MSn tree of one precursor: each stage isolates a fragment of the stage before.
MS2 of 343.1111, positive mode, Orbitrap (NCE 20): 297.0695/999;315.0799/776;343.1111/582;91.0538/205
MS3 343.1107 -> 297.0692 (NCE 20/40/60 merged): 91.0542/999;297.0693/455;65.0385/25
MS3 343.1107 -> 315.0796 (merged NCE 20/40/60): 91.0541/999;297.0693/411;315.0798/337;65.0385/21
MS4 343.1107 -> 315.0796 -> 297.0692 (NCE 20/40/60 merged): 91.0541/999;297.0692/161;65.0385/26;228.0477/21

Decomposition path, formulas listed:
C18H19N2O3S+ -(C2H6O)-> C16H13N2O2S+
C18H19N2O3S+ -(C2H4)-> C16H15N2O3S+ -(H2O)-> C16H13N2O2S+
- Precursor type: [M+H]+
- Predicted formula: C18H18N2O3S
- Can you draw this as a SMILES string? CCOC(=O)c1sc(C)c2c(=O)n(Cc3ccccc3)c(C)nc12
